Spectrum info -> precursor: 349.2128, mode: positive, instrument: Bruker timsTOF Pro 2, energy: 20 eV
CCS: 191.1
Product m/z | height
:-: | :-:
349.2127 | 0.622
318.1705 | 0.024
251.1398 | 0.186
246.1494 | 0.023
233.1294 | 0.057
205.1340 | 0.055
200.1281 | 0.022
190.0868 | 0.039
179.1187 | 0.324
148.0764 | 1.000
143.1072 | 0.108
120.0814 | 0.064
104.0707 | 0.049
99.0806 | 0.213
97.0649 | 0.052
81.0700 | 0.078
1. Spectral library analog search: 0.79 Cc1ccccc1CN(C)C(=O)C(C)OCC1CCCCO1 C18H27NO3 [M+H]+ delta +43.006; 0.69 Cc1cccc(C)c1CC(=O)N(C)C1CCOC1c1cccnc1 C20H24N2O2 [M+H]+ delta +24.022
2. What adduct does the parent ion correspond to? [M+H]+
3. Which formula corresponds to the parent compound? C19H28N2O4
4. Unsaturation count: 7
5. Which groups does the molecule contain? amide; benzene ring
6. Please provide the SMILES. CNC(=O)c1ccc(CN(C)C(=O)C(C)OCC2CCCCO2)cc1
